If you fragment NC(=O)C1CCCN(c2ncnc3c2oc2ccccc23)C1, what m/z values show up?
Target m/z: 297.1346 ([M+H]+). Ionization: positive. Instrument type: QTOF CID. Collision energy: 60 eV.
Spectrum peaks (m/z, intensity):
strong (>30%): 169.041 170.049 171.056 186.067 198.067 224.083
medium (5-30%): 132.045
Ion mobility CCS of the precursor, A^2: 164.3
